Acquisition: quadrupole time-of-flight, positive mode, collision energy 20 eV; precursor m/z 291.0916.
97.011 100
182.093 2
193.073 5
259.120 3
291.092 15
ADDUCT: [M+H]+
NEUTRAL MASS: 290.0837
FORMULA: C13H14N4O2S
FRAGMENTS: 193.073 C8H9N4O2+; 97.011 C5H5S+
GROUPS: nitrile, thiophene, pyrimidine
SMILES: CN(Cc1ccsc1)c1c(C#N)c(=O)n(C)c(=O)n1C
